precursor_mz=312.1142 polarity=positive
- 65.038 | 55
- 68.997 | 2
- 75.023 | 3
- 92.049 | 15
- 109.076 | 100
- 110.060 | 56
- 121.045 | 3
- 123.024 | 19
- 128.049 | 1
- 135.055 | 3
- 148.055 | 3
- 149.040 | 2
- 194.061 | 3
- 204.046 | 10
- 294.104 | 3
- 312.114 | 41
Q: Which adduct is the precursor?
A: [M+H]+
Q: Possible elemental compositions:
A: C17H14FN3O2 (-0.3 ppm), C11H19ClF5NO (-2.0 ppm), C13H23Cl2NO3 (+4.6 ppm); 22 CHNOPSFCl formulas within 5 ppm
Q: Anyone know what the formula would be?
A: C17H14FN3O2
Q: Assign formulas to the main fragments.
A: 204.046 C11H7FNO2+; 109.076 C6H9N2+; 92.049 C6H6N+
Q: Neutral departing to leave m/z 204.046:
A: C6H8N2
Q: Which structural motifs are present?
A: amide; benzene ring; pyridine; aryl fluoride
Q: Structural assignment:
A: Cc1cccnc1NC(=O)Cc1cc(-c2ccccc2F)on1
Q: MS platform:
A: Orbitrap ID-X, MSn scans merged into one pseudo-MS2
Q: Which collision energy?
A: merged NCE 20/30/40/60
